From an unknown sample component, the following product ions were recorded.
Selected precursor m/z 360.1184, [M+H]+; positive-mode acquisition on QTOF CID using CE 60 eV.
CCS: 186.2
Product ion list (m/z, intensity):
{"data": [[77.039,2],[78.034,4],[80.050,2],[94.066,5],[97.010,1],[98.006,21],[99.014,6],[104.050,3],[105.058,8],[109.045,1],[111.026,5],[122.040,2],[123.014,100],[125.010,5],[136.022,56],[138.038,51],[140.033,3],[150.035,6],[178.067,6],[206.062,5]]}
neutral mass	359.1104
formula	C18H18FN3O2S
smiles	O=C(NC(c1nccs1)C1CC1)c1cc(N2CCCC2=O)ccc1F
